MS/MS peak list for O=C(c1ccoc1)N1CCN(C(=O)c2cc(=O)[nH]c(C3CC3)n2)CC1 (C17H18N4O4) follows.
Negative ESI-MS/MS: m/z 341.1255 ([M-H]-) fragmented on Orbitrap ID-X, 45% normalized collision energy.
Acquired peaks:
abundant (above 30% of base peak): 135.056 [C7H7N2O-], 204.077 [C10H10N3O2-]
less abundant (5-30%): 41.998 [CNO-], 66.034 [C4H4N-], 110.024 [C5H4NO2-], 160.051 [C8H6N3O-], 229.109 [C12H13N4O-]
low abundance (below 5%): 341.125 [C17H17N4O4-]
